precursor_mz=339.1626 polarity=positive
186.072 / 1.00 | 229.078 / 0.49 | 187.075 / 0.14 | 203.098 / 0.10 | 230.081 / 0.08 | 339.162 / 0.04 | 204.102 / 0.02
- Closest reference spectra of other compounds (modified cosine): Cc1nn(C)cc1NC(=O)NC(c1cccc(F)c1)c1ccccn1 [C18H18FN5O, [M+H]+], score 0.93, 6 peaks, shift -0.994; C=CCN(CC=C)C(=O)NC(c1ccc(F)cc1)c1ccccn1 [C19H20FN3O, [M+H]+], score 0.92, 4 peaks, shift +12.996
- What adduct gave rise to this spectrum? [M+H]+
- Neutral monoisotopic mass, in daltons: 338.1543
- Based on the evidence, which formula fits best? C19H19FN4O
- What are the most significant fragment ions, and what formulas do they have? 229.078 C13H10FN2O+; 203.098 C12H12FN2+; 186.072 C12H9FN+
- In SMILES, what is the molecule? O=C(NCCn1cccc1)NC(c1ccc(F)cc1)c1ccccn1
- MS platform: Bruker timsTOF Pro 2
- Collision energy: 20 eV
- CCS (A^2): 176.1
